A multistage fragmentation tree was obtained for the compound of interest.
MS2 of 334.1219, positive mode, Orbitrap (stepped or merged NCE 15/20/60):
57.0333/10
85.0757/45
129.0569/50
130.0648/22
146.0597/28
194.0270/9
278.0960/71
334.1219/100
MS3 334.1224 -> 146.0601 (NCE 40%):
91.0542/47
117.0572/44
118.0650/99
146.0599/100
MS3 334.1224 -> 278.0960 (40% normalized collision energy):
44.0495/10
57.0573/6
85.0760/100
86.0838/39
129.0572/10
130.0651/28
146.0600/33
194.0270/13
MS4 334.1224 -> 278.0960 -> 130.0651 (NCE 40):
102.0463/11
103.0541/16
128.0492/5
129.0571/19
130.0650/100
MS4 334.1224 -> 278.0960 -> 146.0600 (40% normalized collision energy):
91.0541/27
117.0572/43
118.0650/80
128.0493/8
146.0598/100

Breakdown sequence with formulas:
C16H20N3O3S+ -(C3H4O)-> C13H16N3O2S+ -(C4H8N2O2S)-> C9H8N+
Question: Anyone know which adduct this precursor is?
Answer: [M+H]+
Question: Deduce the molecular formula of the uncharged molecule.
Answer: C16H19N3O3S
Question: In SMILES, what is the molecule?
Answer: CCC(=O)N1CCN(S(=O)(=O)c2cccc3cnccc23)CC1
